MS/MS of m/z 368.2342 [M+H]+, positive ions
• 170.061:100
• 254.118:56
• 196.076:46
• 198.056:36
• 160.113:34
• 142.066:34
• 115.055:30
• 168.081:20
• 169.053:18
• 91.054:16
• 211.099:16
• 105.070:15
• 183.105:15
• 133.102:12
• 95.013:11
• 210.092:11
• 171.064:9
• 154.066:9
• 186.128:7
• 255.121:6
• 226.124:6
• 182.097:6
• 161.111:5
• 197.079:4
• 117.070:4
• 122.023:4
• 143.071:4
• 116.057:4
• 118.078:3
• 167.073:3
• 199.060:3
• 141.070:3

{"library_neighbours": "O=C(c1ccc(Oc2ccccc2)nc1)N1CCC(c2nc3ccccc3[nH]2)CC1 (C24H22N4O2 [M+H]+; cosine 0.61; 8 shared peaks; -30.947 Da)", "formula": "C22H29N3O2", "precursor_ion": "C22H30N3O2+", "fragments": "254.118 C16H16NO2+; 198.056 C12H8NO2+; 170.061 C11H8NO+", "smiles": "CNCC1CCN(C(=O)c2ccc(Oc3ccc(C(C)(C)C)cc3)nc2)C1", "instrument": "Bruker timsTOF Pro 2", "collision_energy": "60 eV", "ccs": "209.5"}
